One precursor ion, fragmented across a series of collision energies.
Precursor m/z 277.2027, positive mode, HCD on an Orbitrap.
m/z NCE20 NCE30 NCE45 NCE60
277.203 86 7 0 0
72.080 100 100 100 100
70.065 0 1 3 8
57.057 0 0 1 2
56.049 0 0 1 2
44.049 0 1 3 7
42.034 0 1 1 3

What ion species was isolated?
[M+H]+
Which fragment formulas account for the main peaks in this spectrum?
72.080 C4H10N+
Neutral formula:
C15H24N4O
Library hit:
N-{1-[2-(dimethylamino)ethyl]-1H-pyrazol-3-yl}spiro[2.4]heptane-1-carboxamide
Canonical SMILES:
CN(C)CCn1ccc(NC(=O)C2CC23CCCC3)n1
